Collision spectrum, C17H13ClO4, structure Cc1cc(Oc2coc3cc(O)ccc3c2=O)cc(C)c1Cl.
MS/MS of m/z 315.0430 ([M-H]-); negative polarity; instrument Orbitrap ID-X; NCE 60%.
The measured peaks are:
```text
92.0262(86)
120.0210(100)
132.0210(42) C8H4O2-
135.0081(55)
148.0159(51) C8H4O3-
176.0108(91) C9H4O4-
177.0186(84) C9H5O4-
315.0423(38) C17H12ClO4-
```
